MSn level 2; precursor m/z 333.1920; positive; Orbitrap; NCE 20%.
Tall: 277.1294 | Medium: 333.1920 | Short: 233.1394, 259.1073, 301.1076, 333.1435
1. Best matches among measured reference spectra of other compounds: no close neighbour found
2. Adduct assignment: [M+H]+
3. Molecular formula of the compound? C17H24N4O3
4. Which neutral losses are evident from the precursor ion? C4H8 (butene) to 277.1294, C5H8O2 (a Boc group, as isobutene + CO2) to 233.1394
5. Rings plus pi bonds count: 8
6. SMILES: CC1CC(=O)c2ncnc(N3CCN(C(=O)OC(C)(C)C)CC3)c21
